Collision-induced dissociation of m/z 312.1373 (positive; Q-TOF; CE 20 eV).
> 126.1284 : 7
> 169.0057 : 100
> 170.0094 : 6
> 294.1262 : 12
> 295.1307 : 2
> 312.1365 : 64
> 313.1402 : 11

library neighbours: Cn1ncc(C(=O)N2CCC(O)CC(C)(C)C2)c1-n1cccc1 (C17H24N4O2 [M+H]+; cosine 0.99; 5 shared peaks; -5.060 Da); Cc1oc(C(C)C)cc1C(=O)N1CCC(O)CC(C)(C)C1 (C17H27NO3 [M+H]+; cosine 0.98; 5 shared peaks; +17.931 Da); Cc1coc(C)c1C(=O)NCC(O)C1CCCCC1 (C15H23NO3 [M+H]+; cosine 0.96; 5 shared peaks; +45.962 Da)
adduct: [M+H]+
neutral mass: 311.1288
candidate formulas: C12H23F2N3S2 (-0.4 ppm), C17H17F4N (+1.0 ppm), C16H22ClNO3 (+3.9 ppm), C8H19FN7O3P (+9.4 ppm); 36 CHNOPSFCl formulas within 10 ppm
formula: C16H22ClNO3
fragments: 294.1262 C16H21ClNO2+; 169.0057 C8H6ClO2+; 126.1284 C8H16N+
neutral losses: H2O (water) to 294.1262
rdbe: 6
smiles: COc1cc(Cl)ccc1C(=O)N1CCC(O)CC(C)(C)C1
